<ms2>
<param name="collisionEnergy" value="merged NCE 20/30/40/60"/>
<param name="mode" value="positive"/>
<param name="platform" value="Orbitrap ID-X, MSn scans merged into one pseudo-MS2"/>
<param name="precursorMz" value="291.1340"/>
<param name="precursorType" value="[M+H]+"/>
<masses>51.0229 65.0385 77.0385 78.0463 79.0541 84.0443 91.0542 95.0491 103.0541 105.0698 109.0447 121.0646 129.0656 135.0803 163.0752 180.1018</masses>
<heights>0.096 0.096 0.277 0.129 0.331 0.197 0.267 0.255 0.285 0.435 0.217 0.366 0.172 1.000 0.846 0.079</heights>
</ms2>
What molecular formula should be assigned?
C15H18N2O4
Enter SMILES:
COc1cccc(CCC(=O)NC2CCC(=O)NC2=O)c1
